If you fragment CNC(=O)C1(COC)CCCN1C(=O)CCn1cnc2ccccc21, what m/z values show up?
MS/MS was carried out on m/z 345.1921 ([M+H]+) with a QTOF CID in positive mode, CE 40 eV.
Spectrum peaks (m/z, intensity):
strong (>30%): 114.0916
medium (5-30%): 286.1552 227.1394 209.1290 195.1139 173.0714 168.1024 167.0818 165.1026 156.1023 131.0610 119.0606 110.0602 86.0598 82.0651 68.0496
weak (<5%): 191.0816 164.0949 142.0868 124.0759
